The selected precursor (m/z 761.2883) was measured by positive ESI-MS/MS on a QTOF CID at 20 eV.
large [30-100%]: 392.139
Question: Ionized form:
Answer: [2M+Na]+
Question: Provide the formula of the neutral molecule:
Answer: C20H20FN3O3
Question: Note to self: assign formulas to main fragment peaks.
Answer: 392.139 C20H20FN3NaO3+
